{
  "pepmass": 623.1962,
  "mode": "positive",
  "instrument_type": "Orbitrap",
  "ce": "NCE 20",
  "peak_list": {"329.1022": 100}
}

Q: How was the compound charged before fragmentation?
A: [M+H]+
Q: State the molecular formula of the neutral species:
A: C29H34O15
Q: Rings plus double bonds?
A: 13
Q: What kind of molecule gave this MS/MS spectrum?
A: Isoflavonoids / Isoflavonoid O-glycosides
Q: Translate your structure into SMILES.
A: COc1ccc(-c2coc3c(OC)c(OC)cc(OC4OC(CO)C(O)C(O)C4OC4OCC(O)C(O)C4O)c3c2=O)cc1
